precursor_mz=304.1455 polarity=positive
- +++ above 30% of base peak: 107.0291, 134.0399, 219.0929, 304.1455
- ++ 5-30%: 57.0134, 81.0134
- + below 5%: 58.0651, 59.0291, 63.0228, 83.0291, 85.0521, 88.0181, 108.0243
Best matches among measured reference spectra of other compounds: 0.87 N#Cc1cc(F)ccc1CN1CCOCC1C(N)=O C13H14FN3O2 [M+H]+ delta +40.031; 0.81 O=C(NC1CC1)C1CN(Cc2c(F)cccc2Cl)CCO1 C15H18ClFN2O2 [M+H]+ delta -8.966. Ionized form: [M+H]+. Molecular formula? C16H18FN3O2. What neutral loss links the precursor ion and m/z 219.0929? C4H7NO. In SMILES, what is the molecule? N#Cc1ccc(CN2CCOC(C(=O)NC3CC3)C2)c(F)c1. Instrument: Orbitrap ID-X, MSn scans merged into one pseudo-MS2. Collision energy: stepped or merged NCE 20/30/40/60.
